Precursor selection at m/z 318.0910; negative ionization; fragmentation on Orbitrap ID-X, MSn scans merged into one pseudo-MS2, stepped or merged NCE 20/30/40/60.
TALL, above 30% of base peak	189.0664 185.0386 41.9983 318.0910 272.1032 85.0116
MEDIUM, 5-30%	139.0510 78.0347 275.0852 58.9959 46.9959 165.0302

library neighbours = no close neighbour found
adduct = [M-H]-
formula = C15H17N3O3S
fragments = 275.0852 C14H15N2O2S-, 272.1032 C14H14N3O3-, 189.0664 C10H9N2O2-, 185.0386 C7H9N2O2S-, 139.0510 C6H7N2O2-, 85.0116 C4H5S-, 78.0347 C5H4N-, 41.9983 CNO-
smiles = O=C(CN1C(=O)NC2(CCSC2)C1=O)NCc1ccccc1
